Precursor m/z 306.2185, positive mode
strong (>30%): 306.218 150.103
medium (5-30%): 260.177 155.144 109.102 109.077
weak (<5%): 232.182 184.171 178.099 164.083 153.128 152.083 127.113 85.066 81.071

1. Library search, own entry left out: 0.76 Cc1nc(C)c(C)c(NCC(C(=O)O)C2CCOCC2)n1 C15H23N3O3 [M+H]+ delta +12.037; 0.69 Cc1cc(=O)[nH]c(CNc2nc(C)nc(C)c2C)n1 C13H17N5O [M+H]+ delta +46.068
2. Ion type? [M+H]+
3. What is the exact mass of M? 305.2103
4. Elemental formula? C17H27N3O2
5. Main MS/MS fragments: 260.177 C15H22N3O+, 155.144 C10H19O+, 152.083 C7H10N3O+, 150.103 C8H12N3+, 109.102 C8H13+
6. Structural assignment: CCOC1CC(N(C)C(=O)c2ccnc(C)n2)C1(CC)CC
7. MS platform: Bruker timsTOF Pro 2
8. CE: 20 eV
9. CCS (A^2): 183.7
